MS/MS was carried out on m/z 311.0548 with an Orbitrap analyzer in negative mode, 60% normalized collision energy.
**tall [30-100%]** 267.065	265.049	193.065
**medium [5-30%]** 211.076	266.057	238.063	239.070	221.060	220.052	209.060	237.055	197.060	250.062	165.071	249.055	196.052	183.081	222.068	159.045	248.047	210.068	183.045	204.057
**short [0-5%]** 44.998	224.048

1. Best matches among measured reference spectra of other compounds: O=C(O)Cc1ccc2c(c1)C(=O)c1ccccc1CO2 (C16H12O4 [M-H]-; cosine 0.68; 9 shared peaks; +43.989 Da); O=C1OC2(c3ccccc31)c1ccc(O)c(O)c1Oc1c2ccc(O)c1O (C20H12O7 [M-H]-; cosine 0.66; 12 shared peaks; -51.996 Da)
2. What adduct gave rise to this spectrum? [M-H]-
3. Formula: C17H12O6
4. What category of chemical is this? Naphthalenecarboxylic acids and derivatives
5. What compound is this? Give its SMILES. Oc1ccc(-c2cc(C(=O)O)cc3cc(O)c(O)cc23)cc1O
6. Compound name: KS IV
